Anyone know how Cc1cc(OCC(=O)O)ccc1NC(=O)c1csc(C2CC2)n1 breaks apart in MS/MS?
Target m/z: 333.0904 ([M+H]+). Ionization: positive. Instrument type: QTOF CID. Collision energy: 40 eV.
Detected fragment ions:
<mzs>256.0672 239.0643 228.0717 152.0171 124.0222 97.0113 80.0503</mzs>
<intensities>6 3 3 100 17 9 2</intensities>
<annotation>"" "C14H11N2S+" "" "C7H6NOS+" "C6H6NS+" "" ""</annotation>
